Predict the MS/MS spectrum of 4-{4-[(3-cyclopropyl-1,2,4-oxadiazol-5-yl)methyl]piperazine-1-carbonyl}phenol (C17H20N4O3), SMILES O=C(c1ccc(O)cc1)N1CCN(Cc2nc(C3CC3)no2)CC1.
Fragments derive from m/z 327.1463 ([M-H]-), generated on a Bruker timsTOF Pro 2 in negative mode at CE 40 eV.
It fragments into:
**+++ (above 30% of base peak)** 217.0976 [C12H13N2O2-], 189.0676 [C10H9N2O2-], 93.0338 [C6H5O-]
**++ (5-30%)** 120.0204 [C5H2N3O-], 136.0408 [C7H6NO2-], 148.0397 [C8H6NO2-], 92.0259 [C4H2N3-], 162.0550 [C9H8NO2-]
